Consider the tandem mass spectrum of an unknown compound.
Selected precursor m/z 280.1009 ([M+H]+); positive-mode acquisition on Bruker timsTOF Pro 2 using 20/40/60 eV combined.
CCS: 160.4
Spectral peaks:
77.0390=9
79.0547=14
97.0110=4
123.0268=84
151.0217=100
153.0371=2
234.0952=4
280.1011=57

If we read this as [M+H]+, the neutral should be 280.1009 - 1.0073 = 279.0936 Da.
Candidates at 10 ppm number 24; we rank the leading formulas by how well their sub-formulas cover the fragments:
C14H17NO3S +2.5 ppm, 100%
C8H18N5O2PS +6.2 ppm, 98%
C7H14FN7O2S +8.1 ppm, 98%
C11H18FNO4S -1.6 ppm, 52%
C9H18ClN5OS +5.6 ppm, 52%
best_formula=C14H17NO3S ppm_error=+2.5 rdbe=7
Reading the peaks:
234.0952 C13H16NOS+, loss of formic acid (or H2O + CO) (CH2O2)
151.0217 C8H7OS+, loss of C6H11NO2
123.0268 C7H7S+, loss of C7H11NO3
97.0110 C5H5S+, loss of C9H13NO3
79.0547 C6H7+, loss of C8H11NO3S
77.0390 C6H5+, loss of C8H13NO3S
Candidate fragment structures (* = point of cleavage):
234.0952 *C1(C)CCN(C(=O)c2sccc2C2CC2)C1
151.0217 *C(=O)c1sccc1C1CC1
123.0268 *c1sccc1C1CC1
This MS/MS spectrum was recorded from CC1(C(=O)O)CCN(C(=O)c2sccc2C2CC2)C1, which has the formula C14H17NO3S.
